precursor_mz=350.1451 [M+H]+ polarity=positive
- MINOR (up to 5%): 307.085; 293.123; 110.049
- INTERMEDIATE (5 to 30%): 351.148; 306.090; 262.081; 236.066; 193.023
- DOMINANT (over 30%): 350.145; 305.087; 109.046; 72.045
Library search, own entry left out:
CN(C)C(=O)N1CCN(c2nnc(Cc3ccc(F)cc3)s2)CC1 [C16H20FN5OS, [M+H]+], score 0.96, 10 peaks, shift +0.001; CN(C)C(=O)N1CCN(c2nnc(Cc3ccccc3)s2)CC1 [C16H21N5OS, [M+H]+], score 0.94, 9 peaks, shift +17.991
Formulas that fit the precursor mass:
C16H20FN5OS (+1.6 ppm), C16H23N5S2 (-4.8 ppm), C9H25Cl2N7O3 (-5.1 ppm), C12H26ClF2N3O2S (-6.9 ppm), C13H21ClF5N3 (+9.8 ppm); 61 CHNOPSFCl formulas within 10 ppm
Candidate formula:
C16H20FN5OS
Which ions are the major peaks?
305.087 C14H14FN4OS+, 262.081 C13H13FN3S+, 236.066 C11H11FN3S+, 193.023 C9H6FN2S+, 109.046 C7H6F+, 72.045 C3H6NO+
Are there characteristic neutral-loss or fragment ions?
109.046 = fluorobenzyl
Functional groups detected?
urea, benzene ring, piperazine, aryl fluoride
Q: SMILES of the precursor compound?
CN(C)C(=O)N1CCN(c2nnc(Cc3ccccc3F)s2)CC1
Which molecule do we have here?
4-{5-[(2-fluorophenyl)methyl]-1,3,4-thiadiazol-2-yl}-N,N-dimethylpiperazine-1-carboxamide
Instrument:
Bruker timsTOF Pro 2
Collision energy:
20/40/60 eV combined
CCS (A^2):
179.7
